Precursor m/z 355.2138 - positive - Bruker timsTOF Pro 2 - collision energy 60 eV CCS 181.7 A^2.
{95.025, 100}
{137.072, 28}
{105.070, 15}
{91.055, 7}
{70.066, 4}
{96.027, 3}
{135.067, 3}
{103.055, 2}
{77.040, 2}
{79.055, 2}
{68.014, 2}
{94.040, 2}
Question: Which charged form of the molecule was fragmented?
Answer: [M+H]+
Question: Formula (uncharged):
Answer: C20H26N4O2
Question: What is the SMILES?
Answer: N(C(=O)c1cn(C(C)C)cn1)C1CCN(C(=O)CCc2ccccc2)C1
